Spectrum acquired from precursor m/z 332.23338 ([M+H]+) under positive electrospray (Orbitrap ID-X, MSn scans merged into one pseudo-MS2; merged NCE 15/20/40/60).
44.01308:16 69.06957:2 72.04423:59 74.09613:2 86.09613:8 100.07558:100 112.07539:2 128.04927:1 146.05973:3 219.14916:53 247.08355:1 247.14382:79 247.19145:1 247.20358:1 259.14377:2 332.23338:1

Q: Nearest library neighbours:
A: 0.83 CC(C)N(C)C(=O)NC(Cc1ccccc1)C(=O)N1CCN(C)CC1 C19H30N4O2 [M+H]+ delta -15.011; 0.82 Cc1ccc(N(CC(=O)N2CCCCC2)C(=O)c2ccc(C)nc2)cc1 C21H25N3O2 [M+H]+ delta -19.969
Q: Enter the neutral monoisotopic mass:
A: 331.2260
Q: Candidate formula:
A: C19H29N3O2
Q: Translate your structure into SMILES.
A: C1CCCN(C(=O)C(Cc2ccccc2)NC(=O)N(CC)CC)C1
